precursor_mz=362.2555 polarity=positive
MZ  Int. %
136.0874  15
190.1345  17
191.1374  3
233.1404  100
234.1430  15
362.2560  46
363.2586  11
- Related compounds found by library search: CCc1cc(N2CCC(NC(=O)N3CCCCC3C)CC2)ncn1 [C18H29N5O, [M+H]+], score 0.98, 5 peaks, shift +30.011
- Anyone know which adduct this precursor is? [M+H]+
- Deduce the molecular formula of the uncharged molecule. C19H31N5O2
- Exercise: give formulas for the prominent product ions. 233.1404 C12H17N4O+, 190.1345 C11H16N3+, 136.0874 C7H10N3+
- Substructures: methoxy, urea, piperidine, pyrimidine
- Molecular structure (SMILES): C1CN(C(=O)NC2CCN(c3cc(C)nc(C)n3)CC2)CCC1COC
- MS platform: Bruker timsTOF Pro 2
- Energy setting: stepped 20/40/60 eV
- Collision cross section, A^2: 200.8
